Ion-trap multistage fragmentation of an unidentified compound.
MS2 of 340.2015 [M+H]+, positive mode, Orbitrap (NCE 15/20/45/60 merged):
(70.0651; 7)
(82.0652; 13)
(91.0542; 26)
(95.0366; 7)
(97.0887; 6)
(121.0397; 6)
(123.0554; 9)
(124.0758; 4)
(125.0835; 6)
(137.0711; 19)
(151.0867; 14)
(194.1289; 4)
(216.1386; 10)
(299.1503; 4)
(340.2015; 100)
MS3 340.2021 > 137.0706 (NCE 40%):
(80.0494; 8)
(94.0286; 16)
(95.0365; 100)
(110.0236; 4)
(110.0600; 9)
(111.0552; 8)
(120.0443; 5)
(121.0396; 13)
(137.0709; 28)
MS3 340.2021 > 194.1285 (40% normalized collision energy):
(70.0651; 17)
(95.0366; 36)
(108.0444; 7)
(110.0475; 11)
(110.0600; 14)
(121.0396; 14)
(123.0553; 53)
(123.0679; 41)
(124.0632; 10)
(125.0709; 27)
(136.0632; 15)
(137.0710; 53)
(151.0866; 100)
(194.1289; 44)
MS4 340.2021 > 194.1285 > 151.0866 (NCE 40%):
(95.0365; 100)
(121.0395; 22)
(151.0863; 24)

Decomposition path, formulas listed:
C20H26N3O2+ -(C13H17NO)-> C7H9N2O+
C20H26N3O2+ -(C10H10O)-> C10H16N3O+ -(C2H5N)-> C8H11N2O+
Identify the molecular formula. C20H25N3O2
Deduced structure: CC(Cc1ccccc1)C(=O)N1CCN(c2ccncc2OC)CC1
